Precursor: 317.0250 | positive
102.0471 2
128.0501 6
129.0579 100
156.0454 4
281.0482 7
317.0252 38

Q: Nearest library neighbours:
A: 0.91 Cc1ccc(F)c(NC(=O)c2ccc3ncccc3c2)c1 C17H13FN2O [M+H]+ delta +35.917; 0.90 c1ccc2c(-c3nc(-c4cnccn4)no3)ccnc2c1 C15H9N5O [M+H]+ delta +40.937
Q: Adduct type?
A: [M+H]+
Q: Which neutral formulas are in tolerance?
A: C16H10Cl2N2O (+2.2 ppm), C10H15F2O3PS2 (+2.8 ppm), C12H14ClN2O2PS (-7.9 ppm); 96 CHNOPSFCl formulas within 10 ppm
Q: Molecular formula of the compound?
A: C16H10Cl2N2O
Q: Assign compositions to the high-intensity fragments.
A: 281.0482 C16H10ClN2O+, 129.0579 C9H7N+, 128.0501 C9H6N+
Q: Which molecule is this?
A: N-(2,3-dichlorophenyl)quinoline-6-carboxamide
Q: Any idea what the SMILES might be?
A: c1c(C(=O)Nc2cccc(Cl)c2Cl)ccc2ncccc12
Q: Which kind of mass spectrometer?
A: Bruker timsTOF Pro 2
Q: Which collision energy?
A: 40 eV
Q: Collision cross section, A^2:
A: 176.3
